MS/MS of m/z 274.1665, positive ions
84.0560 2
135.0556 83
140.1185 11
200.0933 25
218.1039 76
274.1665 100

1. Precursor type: [M+H]+
2. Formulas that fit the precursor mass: C14H19N5O (+1.0 ppm), C14H27NS2 (+2.7 ppm), C11H20FN5O2 (-3.2 ppm), C13H23NO5 (+5.9 ppm); 9 CHNOPSFCl formulas within 10 ppm
3. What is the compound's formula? C14H19N5O
4. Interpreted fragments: 218.1039 C10H12N5O+; 200.0933 C10H10N5+; 140.1185 C7H14N3+; 135.0556 C7H7N2O+
5. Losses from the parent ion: C4H8 (butene) to 218.1039
6. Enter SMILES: n1(CC(C)C)nccc1NC(=O)c1cc(C2CC2)[nH]n1
7. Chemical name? 5-cyclopropyl-N-[1-(2-methylpropyl)-1H-pyrazol-5-yl]-1H-pyrazole-3-carboxamide
8. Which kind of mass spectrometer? Bruker timsTOF Pro 2
9. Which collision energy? 20 eV
10. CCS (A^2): 169.4
